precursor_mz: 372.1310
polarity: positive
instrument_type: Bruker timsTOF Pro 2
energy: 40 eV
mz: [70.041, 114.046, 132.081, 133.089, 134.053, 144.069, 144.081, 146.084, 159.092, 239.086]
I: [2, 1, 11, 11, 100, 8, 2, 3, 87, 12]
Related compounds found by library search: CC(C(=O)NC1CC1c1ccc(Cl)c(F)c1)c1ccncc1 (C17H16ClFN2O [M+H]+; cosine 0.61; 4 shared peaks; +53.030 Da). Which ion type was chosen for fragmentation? [M+H]+. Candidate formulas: C15H19F2N5O2S (+2.6 ppm), C17H25NO4S2 (+3.3 ppm), C14H27ClFN3OS2 (-8.3 ppm); 96 CHNOPSFCl formulas within 10 ppm. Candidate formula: C15H19F2N5O2S. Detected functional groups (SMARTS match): aniline nitrogen; sulfonamide; benzene ring. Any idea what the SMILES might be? CS(=O)(=O)N1CCc2c(cccc2NCc2ncnn2CC(F)F)C1.
